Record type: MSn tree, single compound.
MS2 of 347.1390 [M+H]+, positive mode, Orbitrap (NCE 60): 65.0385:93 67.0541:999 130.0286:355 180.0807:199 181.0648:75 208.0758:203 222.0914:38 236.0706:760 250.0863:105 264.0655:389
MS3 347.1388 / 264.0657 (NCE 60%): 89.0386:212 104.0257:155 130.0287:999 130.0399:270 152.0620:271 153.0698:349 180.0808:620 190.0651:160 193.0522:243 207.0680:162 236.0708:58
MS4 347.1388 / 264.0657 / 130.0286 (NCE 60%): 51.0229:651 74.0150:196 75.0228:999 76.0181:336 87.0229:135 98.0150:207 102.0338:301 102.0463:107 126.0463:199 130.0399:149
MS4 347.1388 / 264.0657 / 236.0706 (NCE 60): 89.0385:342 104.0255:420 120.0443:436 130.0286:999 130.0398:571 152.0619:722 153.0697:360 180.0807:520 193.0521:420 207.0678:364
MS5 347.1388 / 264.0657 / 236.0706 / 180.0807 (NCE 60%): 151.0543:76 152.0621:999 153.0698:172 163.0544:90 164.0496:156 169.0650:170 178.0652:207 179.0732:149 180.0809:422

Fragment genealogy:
C21H19N2O3+, minus C5H9N gives C16H10NO3+, minus C8H6O2 gives C8H4NO+
C21H19N2O3+, minus C5H9N gives C16H10NO3+, minus CO gives C15H10NO2+, minus C2O2 gives C13H10N+
Molecular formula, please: C21H18N2O3
Best-matching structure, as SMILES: Cc1cc(N2C(=O)c3ccccc3C2=O)ccc1C(=O)N1CC=CCC1
